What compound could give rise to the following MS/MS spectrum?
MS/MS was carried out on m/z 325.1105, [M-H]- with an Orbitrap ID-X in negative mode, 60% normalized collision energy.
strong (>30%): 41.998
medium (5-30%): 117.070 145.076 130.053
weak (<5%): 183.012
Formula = C19H19ClN2O
Smiles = CCC(=NNC(=O)C1CC1c1ccccc1)c1cccc(Cl)c1
